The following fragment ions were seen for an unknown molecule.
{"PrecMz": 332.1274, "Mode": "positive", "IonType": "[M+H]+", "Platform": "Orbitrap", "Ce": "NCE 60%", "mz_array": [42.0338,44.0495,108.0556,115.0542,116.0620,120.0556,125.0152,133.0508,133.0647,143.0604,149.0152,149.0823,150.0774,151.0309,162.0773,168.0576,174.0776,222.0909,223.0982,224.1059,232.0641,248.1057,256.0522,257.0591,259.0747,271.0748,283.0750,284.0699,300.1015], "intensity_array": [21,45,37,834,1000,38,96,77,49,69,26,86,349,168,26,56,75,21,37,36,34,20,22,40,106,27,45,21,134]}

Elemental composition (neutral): C16H18ClN5O. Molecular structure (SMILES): COC(C)(CNc1ncnc2c1cnn2C)c1cccc(Cl)c1.
